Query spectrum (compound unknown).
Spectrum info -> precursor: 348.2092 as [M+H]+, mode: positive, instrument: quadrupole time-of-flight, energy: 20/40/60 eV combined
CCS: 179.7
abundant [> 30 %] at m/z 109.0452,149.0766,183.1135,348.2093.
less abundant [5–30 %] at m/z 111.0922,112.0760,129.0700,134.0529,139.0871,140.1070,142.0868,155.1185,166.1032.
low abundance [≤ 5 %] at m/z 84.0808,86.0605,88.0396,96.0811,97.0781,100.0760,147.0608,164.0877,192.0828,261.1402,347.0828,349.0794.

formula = C19H26FN3O2
smiles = O=C(NCC1(N2CCOCC2)CC1)N1CCCC1c1cccc(F)c1
